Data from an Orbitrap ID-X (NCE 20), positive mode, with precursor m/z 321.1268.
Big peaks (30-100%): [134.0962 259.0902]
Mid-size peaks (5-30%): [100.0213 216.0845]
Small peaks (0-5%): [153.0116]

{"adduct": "[M+H]+", "formula": "C16H20N2O3S", "smiles": "Cc1ccc(C(CNC(=O)Nc2cccs2)OCCO)cc1"}
